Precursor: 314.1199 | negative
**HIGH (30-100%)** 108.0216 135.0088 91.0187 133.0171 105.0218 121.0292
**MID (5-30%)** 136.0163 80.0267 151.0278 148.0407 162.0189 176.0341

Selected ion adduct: [M-H]-
Candidate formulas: C12H26ClNO4S (+0.2 ppm), C18H18FNO3 (+0.3 ppm), C11H24ClFN3O2P (-2.2 ppm), C10H17N7O5 (-6.2 ppm), C18H21NO2S (-6.7 ppm); 43 CHNOPSFCl formulas within 10 ppm
Composition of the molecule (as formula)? C18H18FNO3
Which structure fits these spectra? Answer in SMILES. COc1ccc(C(=O)N2CCC(c3cccc(F)c3)C2)c(O)c1
MS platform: Bruker timsTOF Pro 2
Collision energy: 60 eV
CCS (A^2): 177.7
